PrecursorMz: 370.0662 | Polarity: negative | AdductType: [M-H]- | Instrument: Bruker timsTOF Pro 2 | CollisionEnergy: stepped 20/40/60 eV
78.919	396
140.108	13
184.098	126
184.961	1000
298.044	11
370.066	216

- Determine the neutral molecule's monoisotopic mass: 371.0732
- Composition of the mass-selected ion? C16H21BrNO4-
- What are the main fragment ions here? 184.961 C7H6BrO-, 184.098 C9H14NO3-, 78.919 Br-
- Elemental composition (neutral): C16H22BrNO4
- Sum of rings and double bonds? 6
- Which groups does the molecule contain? carboxylic acid; amide; benzene ring; aryl bromide
- Putative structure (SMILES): Cc1ccc(OC(C)C(=O)NC(CC(C)C)C(=O)O)c(Br)c1
